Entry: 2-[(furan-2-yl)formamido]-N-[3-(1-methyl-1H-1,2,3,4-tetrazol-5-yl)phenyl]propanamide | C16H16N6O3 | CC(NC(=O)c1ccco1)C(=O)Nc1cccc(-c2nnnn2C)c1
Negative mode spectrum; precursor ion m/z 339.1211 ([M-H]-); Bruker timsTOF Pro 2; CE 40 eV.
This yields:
strong (>30%): 131.049 158.036
medium (5-30%): 79.020 104.038 117.046 146.073 164.035 174.079
weak (<5%): 184.052 214.062 282.088
